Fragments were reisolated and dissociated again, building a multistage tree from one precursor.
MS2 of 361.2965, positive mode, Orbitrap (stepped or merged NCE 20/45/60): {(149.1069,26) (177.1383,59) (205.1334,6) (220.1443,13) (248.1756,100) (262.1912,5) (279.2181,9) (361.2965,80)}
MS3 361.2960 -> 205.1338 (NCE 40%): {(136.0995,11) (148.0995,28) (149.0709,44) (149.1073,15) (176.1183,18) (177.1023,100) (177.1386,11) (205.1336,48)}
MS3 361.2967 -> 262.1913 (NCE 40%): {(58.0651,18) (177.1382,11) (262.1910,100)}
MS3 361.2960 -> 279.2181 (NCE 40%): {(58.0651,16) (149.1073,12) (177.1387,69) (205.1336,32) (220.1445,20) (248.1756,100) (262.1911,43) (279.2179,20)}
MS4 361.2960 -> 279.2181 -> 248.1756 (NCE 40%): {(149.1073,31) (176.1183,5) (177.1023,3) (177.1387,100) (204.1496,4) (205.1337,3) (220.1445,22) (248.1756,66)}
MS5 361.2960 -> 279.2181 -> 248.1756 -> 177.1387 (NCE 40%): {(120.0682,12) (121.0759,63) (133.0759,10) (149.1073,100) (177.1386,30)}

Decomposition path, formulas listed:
C21H37N4O+ -(C9H20N2)-> C12H17N2O+
C21H37N4O+ -(C6H13N)-> C15H24N3O+
C21H37N4O+ -(C6H10)-> C15H27N4O+ -(CH5N)-> C14H22N3O+ -(C3H5NO)-> C11H17N2+
Q: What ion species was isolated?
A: [M+H]+
Q: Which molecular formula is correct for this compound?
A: C21H36N4O
Q: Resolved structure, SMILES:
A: CCN(CC)c1cc(CCC(=O)NCCN(C)C2CCCCC2)ccn1
